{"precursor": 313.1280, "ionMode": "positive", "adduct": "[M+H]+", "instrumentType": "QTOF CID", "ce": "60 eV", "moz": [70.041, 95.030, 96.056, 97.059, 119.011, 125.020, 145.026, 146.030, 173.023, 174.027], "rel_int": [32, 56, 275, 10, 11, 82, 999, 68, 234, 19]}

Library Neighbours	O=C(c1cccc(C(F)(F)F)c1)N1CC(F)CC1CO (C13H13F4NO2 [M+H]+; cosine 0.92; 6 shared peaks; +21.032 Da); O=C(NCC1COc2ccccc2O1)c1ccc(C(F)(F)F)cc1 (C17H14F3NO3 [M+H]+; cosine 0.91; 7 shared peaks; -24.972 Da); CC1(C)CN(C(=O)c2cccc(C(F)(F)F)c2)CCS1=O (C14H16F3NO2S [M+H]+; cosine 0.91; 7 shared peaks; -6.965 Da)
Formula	C14H15F3N4O
Precursor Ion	C14H16F3N4O+
Fragments	145.026 C7H4F3+; 125.020 C7H3F2+; 96.056 C4H6N3+; 70.041 C2H4N3+
Smiles	CCn1ncnc1C(C)NC(=O)c1ccc(F)c(C(F)F)c1
